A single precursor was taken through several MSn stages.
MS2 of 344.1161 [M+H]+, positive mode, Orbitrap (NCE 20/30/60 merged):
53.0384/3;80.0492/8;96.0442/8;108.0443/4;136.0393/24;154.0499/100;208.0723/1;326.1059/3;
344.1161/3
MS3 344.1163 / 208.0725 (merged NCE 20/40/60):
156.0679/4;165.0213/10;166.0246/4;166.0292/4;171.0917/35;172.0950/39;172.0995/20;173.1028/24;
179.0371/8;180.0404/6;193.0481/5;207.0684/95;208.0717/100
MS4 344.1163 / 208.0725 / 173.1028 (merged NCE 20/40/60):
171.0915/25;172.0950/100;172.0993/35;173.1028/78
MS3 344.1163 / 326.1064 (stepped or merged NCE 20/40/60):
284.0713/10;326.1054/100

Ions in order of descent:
C18H19ClN3O2+, minus H2O gives C18H17ClN3O+
Q: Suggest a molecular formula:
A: C18H18ClN3O2
Q: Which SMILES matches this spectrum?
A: Cn1cccc(C(=O)N2CCN(C3CC3)c3ccc(Cl)cc32)c1=O
